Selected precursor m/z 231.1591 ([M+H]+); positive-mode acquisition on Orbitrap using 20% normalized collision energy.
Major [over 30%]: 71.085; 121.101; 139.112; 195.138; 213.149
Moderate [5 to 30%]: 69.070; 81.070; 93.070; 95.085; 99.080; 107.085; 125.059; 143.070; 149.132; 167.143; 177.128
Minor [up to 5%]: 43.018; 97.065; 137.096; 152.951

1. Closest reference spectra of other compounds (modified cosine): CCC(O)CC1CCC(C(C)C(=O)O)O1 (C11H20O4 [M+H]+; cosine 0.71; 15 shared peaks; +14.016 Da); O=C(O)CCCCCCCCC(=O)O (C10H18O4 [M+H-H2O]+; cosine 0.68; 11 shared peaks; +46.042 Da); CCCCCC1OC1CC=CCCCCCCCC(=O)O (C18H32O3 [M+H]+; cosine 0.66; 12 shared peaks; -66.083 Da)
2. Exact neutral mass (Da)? 230.1518
3. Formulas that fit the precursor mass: C12H22O4 (+0.1 ppm)
4. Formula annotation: C12H22O4
5. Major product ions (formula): 213.149 C12H21O3+; 139.112 C9H15O+; 71.085 C5H11+
6. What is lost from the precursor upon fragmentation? H2O (water) to 213.149
7. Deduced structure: CCC(O)C(C)C1CCC(C(C)C(=O)O)O1
